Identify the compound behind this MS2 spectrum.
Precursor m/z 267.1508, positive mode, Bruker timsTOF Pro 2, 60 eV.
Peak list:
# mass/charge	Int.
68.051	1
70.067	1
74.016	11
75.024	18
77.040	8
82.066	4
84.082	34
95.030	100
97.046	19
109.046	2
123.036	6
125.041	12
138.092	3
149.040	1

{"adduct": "[M+H]+", "formula": "C14H19FN2O2", "groups": "amide, primary amine, benzene ring, pyrrolidine, aryl fluoride", "smiles": "NCC1CCCN1C(=O)CCOc1ccc(F)cc1"}
